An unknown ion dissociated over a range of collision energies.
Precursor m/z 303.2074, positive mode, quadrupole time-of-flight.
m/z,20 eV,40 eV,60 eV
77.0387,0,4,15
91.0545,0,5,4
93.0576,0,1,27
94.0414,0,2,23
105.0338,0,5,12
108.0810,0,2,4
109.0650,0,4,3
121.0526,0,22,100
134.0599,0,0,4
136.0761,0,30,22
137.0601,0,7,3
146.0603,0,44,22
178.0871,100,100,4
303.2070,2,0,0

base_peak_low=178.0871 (C10H12NO2+); base_peak_high=121.0526 (C7H7NO+)
Adduct: [M+H]+
Formula: C18H26N2O2
Smiles: COc1ccc(CNC2CCC23CCCC3)cc1NC(C)=O
Name: N-{2-methoxy-5-[({spiro[3.4]octan-1-yl}amino)methyl]phenyl}acetamide
